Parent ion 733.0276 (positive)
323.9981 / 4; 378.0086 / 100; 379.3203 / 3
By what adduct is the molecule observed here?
[2M+Na]+
Formula:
C14H13NO6S2
MS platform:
Bruker timsTOF Pro 2
Which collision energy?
40 eV
Collision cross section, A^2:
247.3
